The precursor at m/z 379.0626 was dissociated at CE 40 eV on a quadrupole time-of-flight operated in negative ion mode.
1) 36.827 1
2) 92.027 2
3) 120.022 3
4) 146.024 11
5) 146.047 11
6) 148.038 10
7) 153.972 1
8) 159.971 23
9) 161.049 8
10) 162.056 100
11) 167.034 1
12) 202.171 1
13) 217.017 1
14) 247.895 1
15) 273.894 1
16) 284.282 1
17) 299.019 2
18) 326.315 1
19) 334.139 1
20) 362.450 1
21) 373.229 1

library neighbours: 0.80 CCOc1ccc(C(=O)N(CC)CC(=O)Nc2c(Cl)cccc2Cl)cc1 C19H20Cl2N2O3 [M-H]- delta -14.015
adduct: [M-H]-
candidate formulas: C18H18Cl2N2O3 (+1.1 ppm), C12H12F4N6O2S (+5.3 ppm), C15H19Cl2F5O (-9.0 ppm); 185 CHNOPSFCl formulas within 10 ppm
formula: C18H18Cl2N2O3
fragments: 162.056 C9H8NO2-, 159.971 C6H4Cl2N-, 146.024 C8H4NO2-
smiles: CCOc1ccc(C(=O)N(C)CC(=O)Nc2c(Cl)cccc2Cl)cc1
name: N-(2,6-dichlorophenyl)-2-[1-(4-ethoxyphenyl)-N-methylformamido]acetamide
